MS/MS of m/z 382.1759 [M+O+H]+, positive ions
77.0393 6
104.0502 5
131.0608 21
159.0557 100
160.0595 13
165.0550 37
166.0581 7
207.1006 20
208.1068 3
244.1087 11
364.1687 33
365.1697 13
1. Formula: C21H23N3O3
2. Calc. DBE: 12
3. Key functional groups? amide, methoxy, benzene ring, pyridine, pyrrolidine, imidazole
4. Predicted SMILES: COc1ccc(C2CCCN2C(=O)c2cn3ccc(C)cc3n2)c(OC)c1
5. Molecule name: 2-(2,4-dimethoxyphenyl)-1-{7-methylimidazo[1,2-a]pyridine-2-carbonyl}pyrrolidine
6. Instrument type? Bruker timsTOF Pro 2
7. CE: stepped 20/40/60 eV
8. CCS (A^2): 197.3
